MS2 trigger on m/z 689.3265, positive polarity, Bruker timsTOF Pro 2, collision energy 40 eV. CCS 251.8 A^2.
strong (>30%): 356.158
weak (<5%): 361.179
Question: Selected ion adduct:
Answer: [2M+Na]+
Question: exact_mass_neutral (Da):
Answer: 333.1689
Question: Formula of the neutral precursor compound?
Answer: C17H23N3O4
